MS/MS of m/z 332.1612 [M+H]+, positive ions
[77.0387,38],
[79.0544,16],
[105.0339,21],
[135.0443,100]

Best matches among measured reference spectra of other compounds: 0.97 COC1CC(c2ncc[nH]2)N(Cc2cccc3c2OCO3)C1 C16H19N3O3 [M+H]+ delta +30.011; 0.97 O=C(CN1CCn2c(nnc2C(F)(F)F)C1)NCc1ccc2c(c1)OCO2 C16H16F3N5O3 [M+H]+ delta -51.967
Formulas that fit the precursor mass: C17H21N3O4 (+2.2 ppm), C12H21F4N3O3 (+6.1 ppm), C12H27FNO6P (-6.3 ppm), C16H24F2NO2P (+8.0 ppm); 44 CHNOPSFCl formulas within 10 ppm
Suggest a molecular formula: C17H21N3O4
Canonical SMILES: Cc1noc(C(NCc2cccc3c2OCO3)C2CCOCC2)n1
MS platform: Bruker timsTOF Pro 2
Collision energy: 60 eV
Collision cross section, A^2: 173.8
